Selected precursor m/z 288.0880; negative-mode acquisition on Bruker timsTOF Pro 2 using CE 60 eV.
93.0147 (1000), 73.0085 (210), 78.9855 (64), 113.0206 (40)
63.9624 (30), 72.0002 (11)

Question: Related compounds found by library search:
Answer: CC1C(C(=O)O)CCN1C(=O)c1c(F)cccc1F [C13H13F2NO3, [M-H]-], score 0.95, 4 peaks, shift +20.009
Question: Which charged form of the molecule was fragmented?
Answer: [M-H]-
Question: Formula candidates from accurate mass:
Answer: C11H11F4N5 (+0.8 ppm), C13H17F2NO2S (+1.6 ppm), C8H13ClFN9 (-4.7 ppm), C13H12FN5O2 (-7.7 ppm), C8H20FN3O3S2 (+7.8 ppm); 33 CHNOPSFCl formulas within 10 ppm
Question: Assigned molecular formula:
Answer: C13H17F2NO2S
Question: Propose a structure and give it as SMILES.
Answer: CS(=O)(=O)NC(c1ccc(F)cc1F)C1CCCC1
Question: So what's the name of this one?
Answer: N-[cyclopentyl(2,4-difluorophenyl)methyl]methanesulfonamide
